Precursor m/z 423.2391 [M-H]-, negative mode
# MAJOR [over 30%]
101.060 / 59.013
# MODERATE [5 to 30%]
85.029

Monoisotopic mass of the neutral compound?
424.2461
Candidate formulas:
C23H36O7 (+0.6 ppm), C21H36ClF3N2O (-1.1 ppm), C17H37N4O6P (+3.1 ppm), C18H38Cl2N6O (-4.8 ppm); 39 CHNOPSFCl formulas within 5 ppm
Best-fit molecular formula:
C23H36O7
Formula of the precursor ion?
C23H35O7-
Major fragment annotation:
101.060 C5H9O2-; 85.029 C4H5O2-; 59.013 C2H3O2-
Assigned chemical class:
Medium-chain hydroxy acids and derivatives
Annotated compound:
pravastatin
Suggested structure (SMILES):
OC(=O)CC(O)CC(O)CCC1C(C)C=CC2=CC(O)CC(OC(=O)C(C)CC)C21
MS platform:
Orbitrap ID-X
Energy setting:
NCE 60
